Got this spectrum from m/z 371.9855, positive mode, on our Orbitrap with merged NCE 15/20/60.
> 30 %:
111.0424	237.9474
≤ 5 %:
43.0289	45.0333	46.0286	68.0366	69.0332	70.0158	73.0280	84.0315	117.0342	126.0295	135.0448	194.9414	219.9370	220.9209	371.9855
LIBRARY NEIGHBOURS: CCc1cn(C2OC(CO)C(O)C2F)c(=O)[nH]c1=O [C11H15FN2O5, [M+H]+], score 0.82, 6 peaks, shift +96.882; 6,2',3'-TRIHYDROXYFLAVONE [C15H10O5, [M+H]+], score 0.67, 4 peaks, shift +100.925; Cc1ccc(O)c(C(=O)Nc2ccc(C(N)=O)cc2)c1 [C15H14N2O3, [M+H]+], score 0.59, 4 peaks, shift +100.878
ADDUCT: [M+H]+
FORMULA: C9H11FIN3O4
FRAGMENTS: 237.9474 C4H5IN3O+; 111.0424 C4H5N3O+
CLASS: Pyrimidine nucleosides / Pyrimidine 2-deoxyribonucleosides
NAME: Fiacitabine
SMILES: n1(C2OC(CO)C(O)C2F)cc(I)c(N)nc1=O
